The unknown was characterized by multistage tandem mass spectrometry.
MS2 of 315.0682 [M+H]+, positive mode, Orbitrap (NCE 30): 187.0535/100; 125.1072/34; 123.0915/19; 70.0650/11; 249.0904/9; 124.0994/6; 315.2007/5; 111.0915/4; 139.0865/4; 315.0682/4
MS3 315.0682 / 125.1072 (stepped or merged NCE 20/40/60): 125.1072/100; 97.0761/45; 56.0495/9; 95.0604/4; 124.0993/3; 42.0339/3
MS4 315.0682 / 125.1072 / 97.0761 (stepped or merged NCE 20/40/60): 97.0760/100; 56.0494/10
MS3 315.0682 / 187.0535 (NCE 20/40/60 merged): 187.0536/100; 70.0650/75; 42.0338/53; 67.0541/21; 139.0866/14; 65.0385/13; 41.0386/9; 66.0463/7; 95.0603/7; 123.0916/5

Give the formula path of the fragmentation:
C12H16ClN4O2S+, minus C5H3ClN2O2S gives C7H13N2+, minus C2H4 gives C5H9N2+
C12H16ClN4O2S+, minus C5H5ClN2 gives C7H11N2O2S+
Which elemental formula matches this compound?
C12H15ClN4O2S
Structural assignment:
CCn1nc(C)c(S(=O)(=O)Nc2ncccc2Cl)c1C
